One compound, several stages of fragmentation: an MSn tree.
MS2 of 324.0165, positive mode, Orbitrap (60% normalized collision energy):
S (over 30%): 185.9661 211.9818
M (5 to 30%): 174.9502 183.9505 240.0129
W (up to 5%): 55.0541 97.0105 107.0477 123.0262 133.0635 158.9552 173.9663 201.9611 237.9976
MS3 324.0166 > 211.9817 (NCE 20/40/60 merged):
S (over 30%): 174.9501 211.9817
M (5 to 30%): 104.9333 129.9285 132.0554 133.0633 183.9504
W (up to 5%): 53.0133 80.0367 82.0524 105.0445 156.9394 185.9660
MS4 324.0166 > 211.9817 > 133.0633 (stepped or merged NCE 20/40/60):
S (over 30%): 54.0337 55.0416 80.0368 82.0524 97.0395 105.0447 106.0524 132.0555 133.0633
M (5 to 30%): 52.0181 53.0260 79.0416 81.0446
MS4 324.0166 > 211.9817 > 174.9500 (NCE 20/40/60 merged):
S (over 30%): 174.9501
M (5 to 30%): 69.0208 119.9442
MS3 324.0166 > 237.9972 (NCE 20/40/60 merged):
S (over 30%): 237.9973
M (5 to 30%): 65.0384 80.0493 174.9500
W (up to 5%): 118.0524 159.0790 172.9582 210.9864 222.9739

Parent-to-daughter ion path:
C13H15BrN3S+ -(C6H8S)-> C7H7BrN3+ -(Br)-> C7H7N3+
C13H15BrN3S+ -(C4H6S)-> C9H9BrN3+
State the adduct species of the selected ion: [M+H]+. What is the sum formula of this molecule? C13H14BrN3S. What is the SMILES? c1nc(N2CCC(c3ccsc3)CC2)ncc1Br.
